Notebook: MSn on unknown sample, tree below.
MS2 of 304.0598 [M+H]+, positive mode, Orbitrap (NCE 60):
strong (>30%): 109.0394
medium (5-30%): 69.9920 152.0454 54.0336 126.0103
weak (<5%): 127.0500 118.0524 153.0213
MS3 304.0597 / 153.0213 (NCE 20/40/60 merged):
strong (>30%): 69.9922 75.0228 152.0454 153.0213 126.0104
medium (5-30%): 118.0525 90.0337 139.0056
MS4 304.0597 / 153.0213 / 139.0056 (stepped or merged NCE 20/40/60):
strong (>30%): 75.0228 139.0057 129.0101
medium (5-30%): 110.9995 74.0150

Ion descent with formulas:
C13H11ClN5O2+, minus C6H5N3O2 gives C7H6ClN2+, minus CH2 gives C6H4ClN2+
- Neutral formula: C13H10ClN5O2
- Structure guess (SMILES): Cn1nccc1C(=O)Nc1nnc(-c2ccccc2Cl)o1
